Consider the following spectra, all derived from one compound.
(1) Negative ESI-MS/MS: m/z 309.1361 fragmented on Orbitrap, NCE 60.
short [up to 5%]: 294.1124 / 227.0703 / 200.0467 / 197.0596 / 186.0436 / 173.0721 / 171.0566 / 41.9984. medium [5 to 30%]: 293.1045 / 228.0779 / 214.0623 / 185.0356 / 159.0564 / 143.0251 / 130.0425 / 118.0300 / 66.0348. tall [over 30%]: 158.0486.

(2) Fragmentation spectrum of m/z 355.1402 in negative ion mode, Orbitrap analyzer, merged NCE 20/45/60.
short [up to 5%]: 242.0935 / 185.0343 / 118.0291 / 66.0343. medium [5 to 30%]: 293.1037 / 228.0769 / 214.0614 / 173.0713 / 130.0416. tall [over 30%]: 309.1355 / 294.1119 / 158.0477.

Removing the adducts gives 310.1434 from 309.1361 as [M-H]-; 310.1420 from 355.1402 as [M+HCOO]-.
Formula	C17H18N4O2
Fragments	from the [M+HCOO]- precursor, 309.1355 C17H17N4O2-; 228.0769 C12H10N3O2-; 214.0614 C11H8N3O2-; 173.0713 C10H9N2O-; 158.0477 C9H6N2O-
Smiles	COc1ccc(-c2[nH]ncc2C(=O)NCCn2cccc2)cc1
Name	3-(4-methoxyphenyl)-N-[2-(1H-pyrrol-1-yl)ethyl]-1H-pyrazole-4-carboxamide
